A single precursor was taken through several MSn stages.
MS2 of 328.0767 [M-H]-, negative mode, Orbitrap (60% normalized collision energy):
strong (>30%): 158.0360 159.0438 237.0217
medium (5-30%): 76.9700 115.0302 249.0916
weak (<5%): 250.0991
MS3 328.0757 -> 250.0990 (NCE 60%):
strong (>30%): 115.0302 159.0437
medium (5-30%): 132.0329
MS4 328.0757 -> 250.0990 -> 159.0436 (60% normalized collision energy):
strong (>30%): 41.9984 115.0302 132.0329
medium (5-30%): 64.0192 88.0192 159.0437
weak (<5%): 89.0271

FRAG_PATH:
C16H14N3O3S- -(CH2O2S)-> C15H12N3O- -(C7H7)-> C8H5N3O-
Formula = C16H15N3O3S
Smiles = CS(=O)(=O)Nc1ccc2ncn(Cc3ccccc3)c(=O)c2c1
Name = N-(3-benzyl-4-oxo-3,4-dihydroquinazolin-6-yl)methanesulfonamide
